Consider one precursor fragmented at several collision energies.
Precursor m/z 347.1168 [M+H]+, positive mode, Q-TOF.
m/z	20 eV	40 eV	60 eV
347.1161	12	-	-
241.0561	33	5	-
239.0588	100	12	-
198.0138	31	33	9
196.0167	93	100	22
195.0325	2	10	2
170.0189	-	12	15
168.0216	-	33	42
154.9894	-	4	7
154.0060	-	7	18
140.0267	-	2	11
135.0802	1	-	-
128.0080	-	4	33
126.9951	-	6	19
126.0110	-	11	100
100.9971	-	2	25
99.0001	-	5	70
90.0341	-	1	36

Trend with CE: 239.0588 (C11H12ClN2O2+) dominant early, 126.0110 (C6H5ClN+) dominant late.
- Assign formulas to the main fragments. 239.0588 C11H12ClN2O2+, 196.0167 C9H7ClNO2+, 195.0325 C9H8ClN2O+, 168.0216 C8H7ClNO+, 154.0060 C7H5ClNO+, 140.0267 C7H7ClN+, 126.0110 C6H5ClN+, 90.0341 C6H4N+
- Molecular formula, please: C18H19ClN2O3
- Report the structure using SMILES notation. CC(=O)Nc1ccc(Cl)c(C(=O)NCCOc2ccc(C)cc2)c1
